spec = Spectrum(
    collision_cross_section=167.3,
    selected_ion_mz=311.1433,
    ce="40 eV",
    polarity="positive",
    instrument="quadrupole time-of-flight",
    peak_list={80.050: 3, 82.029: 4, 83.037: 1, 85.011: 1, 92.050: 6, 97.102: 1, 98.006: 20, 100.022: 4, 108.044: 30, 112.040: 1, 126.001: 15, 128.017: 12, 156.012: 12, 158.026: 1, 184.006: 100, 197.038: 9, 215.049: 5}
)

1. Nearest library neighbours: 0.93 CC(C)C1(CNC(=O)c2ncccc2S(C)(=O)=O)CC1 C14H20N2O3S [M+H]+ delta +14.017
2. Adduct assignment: [M+H]+
3. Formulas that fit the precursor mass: C15H19F5O (+1.3 ppm), C15H22N2O3S (+2.9 ppm), C13H24FO5P (+4.8 ppm); 35 CHNOPSFCl formulas within 10 ppm
4. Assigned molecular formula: C15H22N2O3S
5. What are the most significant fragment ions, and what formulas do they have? 184.006 C7H6NO3S+, 156.012 C6H6NO2S+, 126.001 C5H4NOS+, 108.044 C6H6NO+, 98.006 C4H4NS+
6. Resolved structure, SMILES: CN(C(=O)c1ncccc1S(C)(=O)=O)C1CCCCCC1
